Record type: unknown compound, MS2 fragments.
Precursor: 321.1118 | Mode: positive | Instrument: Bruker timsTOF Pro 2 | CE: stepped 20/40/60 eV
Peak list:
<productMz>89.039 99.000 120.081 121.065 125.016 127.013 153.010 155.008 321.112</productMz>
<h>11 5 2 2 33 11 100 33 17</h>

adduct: [M+H]+
formula: C15H17ClN4O2
smiles: Cc1ccc(C(=O)N2CCCCC2c2nc(=O)[nH][nH]2)c(Cl)c1
